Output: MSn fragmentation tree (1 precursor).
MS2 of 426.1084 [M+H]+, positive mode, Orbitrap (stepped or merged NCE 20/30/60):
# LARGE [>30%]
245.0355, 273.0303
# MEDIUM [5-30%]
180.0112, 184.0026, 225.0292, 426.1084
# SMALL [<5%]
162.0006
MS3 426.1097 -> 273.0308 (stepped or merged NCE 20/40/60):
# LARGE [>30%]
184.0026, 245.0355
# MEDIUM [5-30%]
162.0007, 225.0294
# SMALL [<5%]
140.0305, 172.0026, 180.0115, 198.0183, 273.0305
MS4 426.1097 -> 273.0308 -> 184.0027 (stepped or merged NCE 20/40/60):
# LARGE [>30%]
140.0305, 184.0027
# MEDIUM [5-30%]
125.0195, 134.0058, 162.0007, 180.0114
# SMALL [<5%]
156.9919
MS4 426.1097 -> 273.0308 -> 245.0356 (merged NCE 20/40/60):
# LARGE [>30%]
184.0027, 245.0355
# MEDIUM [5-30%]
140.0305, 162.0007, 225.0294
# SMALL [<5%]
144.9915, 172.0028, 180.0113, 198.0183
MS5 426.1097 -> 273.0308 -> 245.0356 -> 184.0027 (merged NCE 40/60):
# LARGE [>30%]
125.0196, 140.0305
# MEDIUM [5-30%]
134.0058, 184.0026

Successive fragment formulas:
C19H19F3N3O3S+ -(C8H11NO2)-> C11H8F3N2OS+ -(C3H4FNO)-> C8H4F2NS+
C19H19F3N3O3S+ -(C8H11NO2)-> C11H8F3N2OS+ -(CO)-> C10H8F3N2S+ -(C2H4FN)-> C8H4F2NS+
Question: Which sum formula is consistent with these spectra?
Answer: C19H18F3N3O3S
Question: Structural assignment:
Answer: COc1ccc(OC)c(NC(=O)CN(C)c2nc3c(C(F)(F)F)cccc3s2)c1
